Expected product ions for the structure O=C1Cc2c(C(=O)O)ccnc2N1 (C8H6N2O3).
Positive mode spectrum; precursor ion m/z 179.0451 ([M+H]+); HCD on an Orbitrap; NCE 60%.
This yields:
30-100%: [78.034, 96.044, 105.045, 123.055]
5-30%: [51.023, 68.049, 80.049, 95.060, 106.029, 124.039, 133.040, 151.050]
0-5%: [53.038, 93.045, 94.052, 121.040]
